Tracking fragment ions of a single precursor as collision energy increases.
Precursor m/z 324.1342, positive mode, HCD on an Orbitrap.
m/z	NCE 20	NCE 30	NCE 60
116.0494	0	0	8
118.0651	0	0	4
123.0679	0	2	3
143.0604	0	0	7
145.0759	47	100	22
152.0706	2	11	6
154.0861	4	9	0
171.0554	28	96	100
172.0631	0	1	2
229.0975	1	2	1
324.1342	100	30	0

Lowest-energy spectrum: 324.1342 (C18H18N3O3+) on top. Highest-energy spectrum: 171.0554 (C10H7N2O+) on top.
{"adduct": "[M+H]+", "fragments": "171.0554 C10H7N2O+, 152.0706 C8H10NO2+, 145.0759 C9H9N2+", "formula": "C18H17N3O3", "name": "N-(3,4-DIMETHOXYPHENYL)-1-(PYRIDIN-3-YL)-1H-PYRROLE-2-CARBOXAMIDE", "smiles": "COc1ccc(NC(=O)c2cccn2-c2cccnc2)cc1OC"}
